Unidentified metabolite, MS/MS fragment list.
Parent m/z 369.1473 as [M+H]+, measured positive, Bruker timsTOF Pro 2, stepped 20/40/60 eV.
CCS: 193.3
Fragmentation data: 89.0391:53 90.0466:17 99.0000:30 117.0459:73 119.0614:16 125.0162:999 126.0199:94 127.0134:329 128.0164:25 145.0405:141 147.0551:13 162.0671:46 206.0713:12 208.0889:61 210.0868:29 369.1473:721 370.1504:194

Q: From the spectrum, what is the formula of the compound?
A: C20H21ClN4O
Q: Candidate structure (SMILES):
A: O=C(NC1CCN(Cc2ccc(Cl)cc2)CC1)c1ccc2nccn2c1
Q: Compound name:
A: N-{1-[(4-chlorophenyl)methyl]piperidin-4-yl}imidazo[1,2-a]pyridine-6-carboxamide
